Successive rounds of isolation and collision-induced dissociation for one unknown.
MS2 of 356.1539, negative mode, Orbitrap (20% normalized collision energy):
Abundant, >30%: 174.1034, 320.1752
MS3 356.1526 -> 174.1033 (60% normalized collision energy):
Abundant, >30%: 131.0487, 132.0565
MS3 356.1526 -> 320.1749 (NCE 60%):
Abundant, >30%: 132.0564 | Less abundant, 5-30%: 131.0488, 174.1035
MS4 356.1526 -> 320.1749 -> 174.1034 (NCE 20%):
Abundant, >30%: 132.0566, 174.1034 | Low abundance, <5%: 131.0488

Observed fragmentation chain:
C20H23ClN3O- -(C10H11ClO)-> C10H12N3-
C20H23ClN3O- -(ClH)-> C20H22N3O- -(C10H10O)-> C10H12N3-
Precursor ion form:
[M+Cl]-
Proposed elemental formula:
C20H23N3O
Proposed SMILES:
C=CCc1cccc(CNc2nc3ccccc3n2CCC)c1O
